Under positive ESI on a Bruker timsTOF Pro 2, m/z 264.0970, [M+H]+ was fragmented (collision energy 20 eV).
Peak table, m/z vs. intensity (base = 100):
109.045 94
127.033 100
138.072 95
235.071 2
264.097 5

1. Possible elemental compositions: C13H14FN3S (+1.8 ppm), C10H15F2N3OS (-2.5 ppm), C15H15ClFN (+7.7 ppm), C8H17N5OS2 (+8.6 ppm); 20 CHNOPSFCl formulas within 10 ppm
2. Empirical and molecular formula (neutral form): C13H14FN3S
3. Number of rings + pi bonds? 8
4. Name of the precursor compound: [(5-cyclopropyl-1,3,4-thiadiazol-2-yl)methyl][(2-fluorophenyl)methyl]amine
5. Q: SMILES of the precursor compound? Fc1ccccc1CNCc1nnc(C2CC2)s1
